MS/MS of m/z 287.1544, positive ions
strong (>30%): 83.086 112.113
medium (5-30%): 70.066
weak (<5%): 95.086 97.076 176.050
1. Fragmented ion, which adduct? [M+H]+
2. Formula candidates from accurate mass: C7H17F3N8O (-2.2 ppm), C12H22N4O2S (+2.7 ppm), C8H22N4O7 (-6.0 ppm); 20 CHNOPSFCl formulas within 10 ppm
3. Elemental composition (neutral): C12H22N4O2S
4. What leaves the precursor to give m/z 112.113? C5H9N3O2S
5. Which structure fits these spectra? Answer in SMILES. Cc1cnn(C)c1S(=O)(=O)NC1CCNCC1(C)C
6. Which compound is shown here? N-(3,3-dimethylpiperidin-4-yl)-1,4-dimethyl-1H-pyrazole-5-sulfonamide
7. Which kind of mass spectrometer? Bruker timsTOF Pro 2
8. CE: 40 eV
9. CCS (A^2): 167.3
